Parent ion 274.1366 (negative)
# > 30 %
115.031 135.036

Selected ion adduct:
[M-H]-
Q: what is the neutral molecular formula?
C15H18FN3O
Report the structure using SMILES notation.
CNC(=O)C1CCC(Nc2cccc(F)c2C#N)CC1
Instrument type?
Bruker timsTOF Pro 2
Energy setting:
60 eV
Collision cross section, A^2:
175.1
